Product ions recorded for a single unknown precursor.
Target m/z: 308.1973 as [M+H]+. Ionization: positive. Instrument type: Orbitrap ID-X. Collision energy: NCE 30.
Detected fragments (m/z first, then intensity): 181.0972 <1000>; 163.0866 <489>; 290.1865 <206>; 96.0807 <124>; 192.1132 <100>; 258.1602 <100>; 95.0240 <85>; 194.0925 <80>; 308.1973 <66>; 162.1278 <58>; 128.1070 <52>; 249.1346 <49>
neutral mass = 307.1896
precursor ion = C16H26N3O3+
fragments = 290.1865 C16H24N3O2+; 258.1602 C15H20N3O+; 192.1132 C10H14N3O+; 163.0866 C9H11N2O+; 96.0807 C6H10N+
neutral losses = H2O (water) to 290.1865
formula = C16H25N3O3
rdbe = 6
groups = amide, alcohol, methoxy, piperidine, pyrazole
smiles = COCC1(O)CCN(C(=O)c2ccn(C3CCCC3)n2)CC1
